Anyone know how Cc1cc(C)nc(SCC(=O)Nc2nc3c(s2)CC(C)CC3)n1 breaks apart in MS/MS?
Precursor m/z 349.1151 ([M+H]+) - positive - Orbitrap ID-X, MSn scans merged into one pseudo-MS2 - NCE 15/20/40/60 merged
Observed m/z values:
53.0385 <6>[C4H5+] 65.0385 <5>
67.0290 <10> 80.0494 <7>
92.0494 <4>[C6H6N+] 94.0650 <72>
95.0728 <11> 127.0323 <10>[C5H7N2S+]
136.0214 <4>[C7H6NS+] 153.0479 <98>[C7H9N2S+]
169.0793 <30>[C8H13N2S+] 181.0429 <100>[C8H9N2OS+]
